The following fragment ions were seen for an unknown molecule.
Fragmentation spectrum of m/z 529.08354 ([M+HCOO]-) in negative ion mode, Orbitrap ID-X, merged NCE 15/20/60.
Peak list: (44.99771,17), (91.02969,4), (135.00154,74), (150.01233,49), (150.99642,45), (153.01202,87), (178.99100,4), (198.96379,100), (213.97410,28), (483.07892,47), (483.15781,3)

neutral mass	484.0851
precursor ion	C21H20F3N4O5S2-
fragments	483.07892 C20H18F3N4O3S2-, 198.96379 C6H3N2O2S2-
neutral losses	CH2O2 (formic acid from the adduct) to 483.07892
formula	C20H19F3N4O3S2
rdbe	12
groups	amide, sulfonamide, benzene ring, piperidine, trifluoromethyl
smiles	c1(CNC(=O)C2CCN(S(=O)(=O)c3cccc4nsnc34)CC2)cccc(C(F)(F)F)c1
